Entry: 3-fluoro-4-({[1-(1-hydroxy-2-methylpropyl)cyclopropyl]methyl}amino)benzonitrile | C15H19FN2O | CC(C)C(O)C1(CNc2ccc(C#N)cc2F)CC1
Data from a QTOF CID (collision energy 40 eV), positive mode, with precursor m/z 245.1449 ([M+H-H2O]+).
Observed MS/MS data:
67.055:19 79.055:22 81.071:26 102.034:28 134.041:8 137.051:25 147.036:23 149.052:100 160.044:13 161.051:16 169.076:12 173.052:20
CCS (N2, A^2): 156.6
